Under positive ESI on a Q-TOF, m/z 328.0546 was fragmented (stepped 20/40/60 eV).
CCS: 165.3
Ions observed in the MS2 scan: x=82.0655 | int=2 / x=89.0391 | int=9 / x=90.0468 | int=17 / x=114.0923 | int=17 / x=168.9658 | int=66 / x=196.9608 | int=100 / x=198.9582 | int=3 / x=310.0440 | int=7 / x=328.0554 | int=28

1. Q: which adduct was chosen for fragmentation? [M+H]+
2. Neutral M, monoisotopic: 327.0470
3. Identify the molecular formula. C14H18BrNO3
4. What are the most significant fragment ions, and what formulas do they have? 196.9608 C8H6BrO+, 168.9658 C7H6Br+, 90.0468 C7H6+
5. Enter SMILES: COC1CC(CO)N(C(=O)c2cc(Br)ccc2C)C1
6. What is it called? [(2S,4S)-1-(5-bromo-2-methylbenzoyl)-4-methoxypyrrolidin-2-yl]methanol
